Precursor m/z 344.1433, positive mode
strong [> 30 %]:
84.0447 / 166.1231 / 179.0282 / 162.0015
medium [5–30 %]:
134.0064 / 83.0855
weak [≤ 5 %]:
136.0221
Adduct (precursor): [M+H]+. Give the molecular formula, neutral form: C18H21N3O2S. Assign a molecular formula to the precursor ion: C18H22N3O2S+. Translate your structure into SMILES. c1cc2ncc(C(=O)NC3CC(=O)N(C4CCCCC4)C3)cc2s1. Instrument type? Bruker timsTOF Pro 2. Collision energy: 40 eV. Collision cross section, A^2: 190.6.
